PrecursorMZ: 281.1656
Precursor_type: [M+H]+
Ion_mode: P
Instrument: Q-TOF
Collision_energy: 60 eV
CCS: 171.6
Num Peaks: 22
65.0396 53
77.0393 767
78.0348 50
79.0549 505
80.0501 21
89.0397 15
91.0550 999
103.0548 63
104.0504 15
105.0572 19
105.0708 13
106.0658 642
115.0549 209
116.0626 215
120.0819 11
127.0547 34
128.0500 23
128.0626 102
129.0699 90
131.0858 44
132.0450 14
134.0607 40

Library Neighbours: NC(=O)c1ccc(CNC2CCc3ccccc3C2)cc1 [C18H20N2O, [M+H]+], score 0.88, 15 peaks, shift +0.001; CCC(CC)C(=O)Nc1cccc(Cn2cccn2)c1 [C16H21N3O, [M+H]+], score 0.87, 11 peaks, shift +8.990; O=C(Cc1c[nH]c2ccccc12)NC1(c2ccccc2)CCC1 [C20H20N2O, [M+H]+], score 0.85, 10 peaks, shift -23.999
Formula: C18H20N2O
Precursor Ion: C18H21N2O+
Fragments: 106.0658 C7H8N+, 91.0550 C7H7+, 77.0393 C6H5+
Diagnostic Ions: 91.0550 = benzyl/tropylium, 77.0393 = phenyl
Smiles: CNc1cccc(C(=O)N2CCC(c3ccccc3)C2)c1
Name: N-methyl-3-(3-phenylpyrrolidine-1-carbonyl)aniline
